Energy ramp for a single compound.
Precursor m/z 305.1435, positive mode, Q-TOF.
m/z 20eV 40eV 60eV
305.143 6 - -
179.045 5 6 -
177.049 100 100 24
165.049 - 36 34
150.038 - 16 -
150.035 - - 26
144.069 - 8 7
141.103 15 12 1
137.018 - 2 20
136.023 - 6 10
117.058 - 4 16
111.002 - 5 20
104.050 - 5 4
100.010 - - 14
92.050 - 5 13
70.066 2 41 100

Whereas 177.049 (C9H9N2S+) is the most intense fragment under gentle conditions, 70.066 (C4H8N+) prevails under harsh ones.
ADDUCT	[M+H]+
FORMULA	C15H20N4OS
NAME	1-({6-cyclopropylimidazo[2,1-b][1,3]thiazol-5-yl}methyl)-N-methylpyrrolidine-2-carboxamide
SMILES	CNC(=O)C1CCCN1Cc1c(C2CC2)nc2sccn12
